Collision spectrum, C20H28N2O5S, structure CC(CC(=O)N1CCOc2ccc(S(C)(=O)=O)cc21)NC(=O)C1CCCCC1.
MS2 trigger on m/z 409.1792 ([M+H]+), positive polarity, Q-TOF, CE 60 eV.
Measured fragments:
strong (>30%): 83.0861 [C6H11+] 86.0603 [C4H8NO+] 128.1074 [C7H14NO+]
medium (5-30%): 135.0683 [C8H9NO+]
weak (<5%): 69.0336 [C4H5O+] 111.0807 [C7H11O+] 188.0712 212.0388 [C9H10NO3S+]
Ion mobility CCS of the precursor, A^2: 202.2
